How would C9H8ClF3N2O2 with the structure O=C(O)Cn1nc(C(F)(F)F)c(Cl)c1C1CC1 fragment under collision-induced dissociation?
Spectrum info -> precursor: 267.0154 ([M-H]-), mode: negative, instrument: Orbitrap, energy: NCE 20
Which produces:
139.0360 5
159.0422 21
187.0483 100
223.0250 56
267.0149 12
